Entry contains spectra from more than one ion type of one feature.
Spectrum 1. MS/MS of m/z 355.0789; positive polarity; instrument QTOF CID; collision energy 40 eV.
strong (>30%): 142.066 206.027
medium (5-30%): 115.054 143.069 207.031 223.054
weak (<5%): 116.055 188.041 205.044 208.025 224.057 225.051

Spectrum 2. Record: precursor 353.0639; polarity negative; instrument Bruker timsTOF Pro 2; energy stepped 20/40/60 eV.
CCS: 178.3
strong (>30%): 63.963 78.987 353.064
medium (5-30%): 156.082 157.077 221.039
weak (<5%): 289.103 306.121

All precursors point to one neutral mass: 354.0716 from 355.0789 as [M+H]+, 354.0712 from 353.0639 as [M-H]-.
Composition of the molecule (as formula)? C15H18N2O4S2
Which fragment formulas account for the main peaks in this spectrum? from the [M+H]+ precursor, 223.054 C10H11N2O2S+; 206.027 C10H8NO2S+; 142.066 C10H8N+
Structural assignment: Cc1cnc2c(S(=O)(=O)NC3(C)CCS(=O)(=O)C3)cccc2c1
